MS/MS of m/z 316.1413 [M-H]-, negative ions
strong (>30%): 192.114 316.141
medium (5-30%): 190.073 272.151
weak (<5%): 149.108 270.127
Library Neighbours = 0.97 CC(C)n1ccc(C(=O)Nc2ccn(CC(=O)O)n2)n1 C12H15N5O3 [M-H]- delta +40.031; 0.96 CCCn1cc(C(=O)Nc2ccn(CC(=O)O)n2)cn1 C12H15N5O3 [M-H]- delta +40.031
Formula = C15H19N5O3
Fragments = 272.151 C14H18N5O-; 192.114 C10H14N3O-; 190.073 C8H8N5O-
Rdbe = 9
Groups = carboxylic acid, amide, pyrazole
Smiles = O=C(O)Cn1ccc(NC(=O)c2cnn(C3CCCCC3)c2)n1
Instrument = Bruker timsTOF Pro 2
Collision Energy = 20 eV
Ccs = 172.3
